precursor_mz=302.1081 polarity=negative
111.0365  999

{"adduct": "[M+Cl]-", "neutral_mass": "267.1383", "formula": "C13H18FN3O2", "precursor_ion": "C13H18ClFN3O2-", "groups": "methoxy; urea; pyridine; aryl fluoride", "smiles": "COCCC1(CNC(=O)Nc2ccncc2F)CC1", "name": "1-(3-fluoropyridin-4-yl)-3-{[1-(2-methoxyethyl)cyclopropyl]methyl}urea", "instrument": "Bruker timsTOF Pro 2", "collision_energy": "40 eV", "ccs": "240.4"}
